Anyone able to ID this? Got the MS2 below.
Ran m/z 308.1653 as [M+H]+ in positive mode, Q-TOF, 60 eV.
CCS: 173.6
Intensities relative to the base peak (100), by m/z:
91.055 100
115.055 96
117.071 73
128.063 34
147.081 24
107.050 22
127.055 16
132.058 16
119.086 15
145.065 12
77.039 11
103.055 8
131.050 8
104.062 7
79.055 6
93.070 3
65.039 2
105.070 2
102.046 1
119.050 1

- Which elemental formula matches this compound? C20H21NO2
- Candidate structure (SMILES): O=C(NCCc1ccc2c(c1)CCO2)c1cccc2c1CCC2
